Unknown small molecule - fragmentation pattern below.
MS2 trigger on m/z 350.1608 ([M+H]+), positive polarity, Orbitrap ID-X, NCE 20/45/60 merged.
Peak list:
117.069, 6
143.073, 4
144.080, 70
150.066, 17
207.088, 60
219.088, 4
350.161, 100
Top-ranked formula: C19H19N5O2. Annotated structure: Cn1c(=O)c2c(NCCc3c[nH]c4ccccc34)ccnc2n(C)c1=O.
